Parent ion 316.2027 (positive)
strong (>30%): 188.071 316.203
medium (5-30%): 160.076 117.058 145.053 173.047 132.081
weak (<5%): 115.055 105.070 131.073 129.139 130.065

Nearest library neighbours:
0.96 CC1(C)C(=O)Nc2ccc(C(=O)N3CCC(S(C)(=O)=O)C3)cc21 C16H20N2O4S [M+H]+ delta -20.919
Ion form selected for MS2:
[M+H]+
MONOISOTOPIC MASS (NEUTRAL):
315.1947
Formula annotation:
C18H25N3O2
Main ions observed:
188.071 C11H10NO2+; 173.047 C10H7NO2+; 160.076 C10H10NO+; 145.053 C9H7NO+; 117.058 C8H7N+
Total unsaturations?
8
What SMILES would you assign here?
c1cc2c(cc1C(=O)N1CCC(N(C)C)CC1)C(C)(C)C(=O)N2
Which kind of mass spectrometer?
Bruker timsTOF Pro 2
Energy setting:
stepped 20/40/60 eV
CCS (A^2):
182.3
